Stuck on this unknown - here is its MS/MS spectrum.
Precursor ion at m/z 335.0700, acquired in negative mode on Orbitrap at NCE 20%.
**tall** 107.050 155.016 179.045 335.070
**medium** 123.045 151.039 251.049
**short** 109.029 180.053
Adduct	[M-H]-
Formula	C15H16N2O5S
Groups	ketone; aniline nitrogen; sulfonamide; benzene ring
Smiles	CC(=O)c1c(NNS(=O)(=O)c2ccc(C)cc2)oc(C)cc1=O
